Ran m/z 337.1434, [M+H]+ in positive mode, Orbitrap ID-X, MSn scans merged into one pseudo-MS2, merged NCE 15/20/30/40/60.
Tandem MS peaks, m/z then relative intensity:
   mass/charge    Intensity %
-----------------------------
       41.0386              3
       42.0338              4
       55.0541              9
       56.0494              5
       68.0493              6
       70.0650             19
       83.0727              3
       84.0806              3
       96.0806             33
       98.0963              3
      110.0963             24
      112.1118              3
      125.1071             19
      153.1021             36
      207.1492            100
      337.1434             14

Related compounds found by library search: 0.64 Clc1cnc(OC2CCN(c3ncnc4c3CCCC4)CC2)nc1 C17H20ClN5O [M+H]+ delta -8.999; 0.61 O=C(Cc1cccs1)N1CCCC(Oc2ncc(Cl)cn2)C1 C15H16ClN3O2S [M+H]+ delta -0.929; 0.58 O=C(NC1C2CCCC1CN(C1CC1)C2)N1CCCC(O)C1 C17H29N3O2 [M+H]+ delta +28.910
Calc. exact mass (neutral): 336.1353
Possible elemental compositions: C13H21F5O4 (+0.4 ppm), C13H24N2O6S (+1.8 ppm), C16H21ClN4O2 (+2.4 ppm), C18H21FO5 (-3.5 ppm); 33 CHNOPSFCl formulas within 5 ppm
So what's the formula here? C16H21ClN4O2
Which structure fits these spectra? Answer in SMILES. O(c1ncc(Cl)cn1)C1CCN(C2CCN(C3CC3)C2=O)CC1
